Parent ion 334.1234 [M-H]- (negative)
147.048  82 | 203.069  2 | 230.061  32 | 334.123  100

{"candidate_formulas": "C16H21N3O3S (+0.9 ppm), C17H14FN7 (+3.6 ppm), C16H24ClF2NS (+6.2 ppm), C14H20F3N3OS (+8.2 ppm); 57 CHNOPSFCl formulas within 10 ppm", "formula": "C16H21N3O3S", "fragments": "230.061 C8H12N3O3S-, 147.048 C6H11O2S-", "smiles": "O=S(=O)(CC1CCCC1)c1nnc(O)n1CCc1ccccc1", "instrument": "Bruker timsTOF Pro 2", "collision_energy": "20 eV", "ccs": "182.7"}
